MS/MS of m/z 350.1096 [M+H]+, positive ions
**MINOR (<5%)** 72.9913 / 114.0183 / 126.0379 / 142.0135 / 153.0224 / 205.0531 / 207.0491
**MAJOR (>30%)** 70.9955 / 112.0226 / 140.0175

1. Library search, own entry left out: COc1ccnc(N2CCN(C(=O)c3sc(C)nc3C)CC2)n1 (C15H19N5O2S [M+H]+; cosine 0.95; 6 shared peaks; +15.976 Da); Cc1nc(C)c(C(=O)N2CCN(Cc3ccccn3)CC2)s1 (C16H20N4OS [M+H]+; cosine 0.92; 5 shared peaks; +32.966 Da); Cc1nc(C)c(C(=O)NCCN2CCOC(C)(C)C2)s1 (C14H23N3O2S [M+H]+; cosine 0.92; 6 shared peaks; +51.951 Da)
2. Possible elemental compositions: C9H22Cl2FN7S (+1.4 ppm), C17H20ClN3OS (+2.2 ppm), C15H13F6N3 (+2.7 ppm); 85 CHNOPSFCl formulas within 10 ppm
3. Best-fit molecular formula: C17H20ClN3OS
4. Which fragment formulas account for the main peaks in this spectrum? 205.0531 C11H10ClN2+, 140.0175 C6H6NOS+, 112.0226 C5H6NS+
5. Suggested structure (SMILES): Cc1nc(C)c(C(=O)Nc2cc(Cl)ccc2N2CCCCC2)s1
6. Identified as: N-[5-chloro-2-(piperidin-1-yl)phenyl]-2,4-dimethyl-1,3-thiazole-5-carboxamide
7. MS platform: Bruker timsTOF Pro 2
8. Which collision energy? 60 eV
9. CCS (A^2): 182.2
